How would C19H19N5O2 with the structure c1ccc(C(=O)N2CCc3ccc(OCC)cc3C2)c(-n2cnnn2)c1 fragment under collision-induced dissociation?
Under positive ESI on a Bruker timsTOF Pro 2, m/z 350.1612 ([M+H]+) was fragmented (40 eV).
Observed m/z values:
145.0397:100 133.0648:50[C9H9O+] 105.0703:43[C8H9+] 185.0255:9 135.0817:9[C9H11O+] 90.0336:5[C6H4N+] 117.0438:5
